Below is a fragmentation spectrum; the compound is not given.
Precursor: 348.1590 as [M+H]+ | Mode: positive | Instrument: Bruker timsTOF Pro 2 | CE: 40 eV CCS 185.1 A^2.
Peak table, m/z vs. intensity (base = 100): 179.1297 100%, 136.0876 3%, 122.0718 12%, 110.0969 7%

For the [M+H]+ case the neutral comes to 348.1590 - 1.0073 = 347.1517 Da.
Mass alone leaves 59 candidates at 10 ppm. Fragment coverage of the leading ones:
C22H21NO3 -1.2 ppm, 100%
C17H22ClN5O +1.3 ppm, 100%
C18H17N7O +6.5 ppm, 100%
Fragments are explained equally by C17H22ClN5O and C22H21NO3; identified formula C17H22ClN5O (+1.3 ppm, RDBE 9).
With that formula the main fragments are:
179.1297 C9H15N4+, loss of C8H8ClNO
136.0876 C7H10N3+, loss of C10H13ClN2O
122.0718 C6H8N3+, loss of C11H15ClN2O
110.0969 C7H12N+, loss of C10H11ClN4O
Structural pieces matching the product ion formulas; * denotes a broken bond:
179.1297 *C(C)N1CCC(c2nnc[nH]2)CC1
136.0876 *CCC(CC*)c1nnc[nH]1
110.0969 *C1CCN(C(*)C)CC1
Record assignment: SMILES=CC(C(=O)NCc1ccccc1Cl)N1CCC(c2nnc[nH]2)CC1; formula=C17H22ClN5O
